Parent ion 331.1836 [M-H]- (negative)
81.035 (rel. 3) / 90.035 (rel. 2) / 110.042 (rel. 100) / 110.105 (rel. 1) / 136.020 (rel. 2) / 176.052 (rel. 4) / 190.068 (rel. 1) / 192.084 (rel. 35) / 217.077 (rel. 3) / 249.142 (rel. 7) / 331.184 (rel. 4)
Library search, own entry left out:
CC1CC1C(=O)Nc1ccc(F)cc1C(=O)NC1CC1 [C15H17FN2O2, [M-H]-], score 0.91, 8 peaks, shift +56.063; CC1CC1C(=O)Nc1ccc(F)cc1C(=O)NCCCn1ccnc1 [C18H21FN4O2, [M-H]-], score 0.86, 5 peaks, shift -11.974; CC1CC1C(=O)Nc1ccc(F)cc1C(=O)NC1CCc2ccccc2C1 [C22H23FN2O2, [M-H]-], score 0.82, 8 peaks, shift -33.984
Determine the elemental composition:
C19H25FN2O2
Fragment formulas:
249.142 C14H18FN2O-, 192.084 C11H11FNO-, 110.042 C6H5FN-
Which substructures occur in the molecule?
amide, benzene ring, aryl fluoride
Annotation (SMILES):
CC1CC1C(=O)Nc1ccc(F)cc1C(=O)NC1CCCCCC1
Instrument:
Bruker timsTOF Pro 2
Collision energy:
40 eV
CCS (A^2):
183.1
